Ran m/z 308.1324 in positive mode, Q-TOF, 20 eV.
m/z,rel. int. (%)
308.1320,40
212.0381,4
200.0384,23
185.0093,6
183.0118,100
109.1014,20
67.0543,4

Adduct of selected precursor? [M+H]+
Formula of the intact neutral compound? C16H21NO3S
Top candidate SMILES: CS(=O)(=O)c1ccccc1C(=O)NCCC1=CCCCC1
